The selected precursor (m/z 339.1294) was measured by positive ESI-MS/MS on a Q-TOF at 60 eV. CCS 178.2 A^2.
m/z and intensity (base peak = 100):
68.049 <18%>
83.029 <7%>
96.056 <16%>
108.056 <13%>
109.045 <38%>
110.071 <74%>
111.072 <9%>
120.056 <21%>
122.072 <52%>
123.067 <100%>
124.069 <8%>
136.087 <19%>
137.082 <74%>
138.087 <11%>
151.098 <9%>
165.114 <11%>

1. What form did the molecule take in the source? [M+H]+
2. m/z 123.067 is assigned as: C5H7N4+
3. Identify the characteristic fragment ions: 109.045 = fluorobenzyl
4. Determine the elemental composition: C15H19FN4O2S
5. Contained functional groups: sulfonamide; benzene ring; aryl fluoride
6. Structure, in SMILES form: Cc1c(F)cccc1S(=O)(=O)NCc1nnc(C2CCC2)n1C
